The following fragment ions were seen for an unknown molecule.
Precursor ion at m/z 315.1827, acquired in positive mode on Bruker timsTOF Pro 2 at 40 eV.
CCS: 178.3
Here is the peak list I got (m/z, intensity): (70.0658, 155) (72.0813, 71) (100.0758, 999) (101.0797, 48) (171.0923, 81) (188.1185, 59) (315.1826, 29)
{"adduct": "[M+H]+", "formula": "C17H22N4O2", "smiles": "C1CC(C#N)(c2ccccn2)CCN1C(=O)C1CN(C)CCO1"}
